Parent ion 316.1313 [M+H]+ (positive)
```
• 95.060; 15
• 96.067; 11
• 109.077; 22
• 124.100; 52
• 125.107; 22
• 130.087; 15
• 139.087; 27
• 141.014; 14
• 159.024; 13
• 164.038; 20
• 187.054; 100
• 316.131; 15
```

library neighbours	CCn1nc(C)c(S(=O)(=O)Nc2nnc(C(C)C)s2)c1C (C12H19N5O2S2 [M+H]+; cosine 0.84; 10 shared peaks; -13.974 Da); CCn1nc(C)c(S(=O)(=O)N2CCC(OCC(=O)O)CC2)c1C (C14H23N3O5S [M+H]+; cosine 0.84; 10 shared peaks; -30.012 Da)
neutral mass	315.1253
formula	C13H21N3O4S
precursor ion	C13H22N3O4S+
smiles	CCn1nc(C)c(S(=O)(=O)N2CCC(C(=O)O)CC2)c1C
instrument	Bruker timsTOF Pro 2
collision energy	40 eV
ccs	170.2
